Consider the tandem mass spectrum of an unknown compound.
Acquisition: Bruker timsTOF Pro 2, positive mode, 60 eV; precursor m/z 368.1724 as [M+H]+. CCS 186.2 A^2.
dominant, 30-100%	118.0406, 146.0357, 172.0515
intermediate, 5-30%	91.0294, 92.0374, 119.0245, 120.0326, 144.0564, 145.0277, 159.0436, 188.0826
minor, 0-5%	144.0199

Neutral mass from [M+H]+: 368.1724 - 1.0073 = 367.1651 Da.
10 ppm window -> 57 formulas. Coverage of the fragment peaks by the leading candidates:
C16H22FN5O4 -1.2 ppm, 100%
C19H21N5O3 +1.9 ppm, 100%
C17H26N3O4P -2.6 ppm, 100%
C14H22ClN9O +4.2 ppm, 100%
Rather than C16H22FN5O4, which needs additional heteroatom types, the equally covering C19H21N5O3 is selected (+1.9 ppm, RDBE 12).
Explained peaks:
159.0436 C10H7O2+, loss of C9H15N5O
146.0357 C7H4N3O+, loss of C12H18N2O2
144.0199 C7H2N3O+, loss of C12H20N2O2
118.0406 C6H4N3+, loss of C13H18N2O3
Fragment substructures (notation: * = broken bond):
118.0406 *c1cnn2c(*)ccnc12
These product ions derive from CCC(CNC(=O)c1ccnc2c(C(N)=O)cnn12)Oc1cccc(C)c1, molecular formula C19H21N5O3.
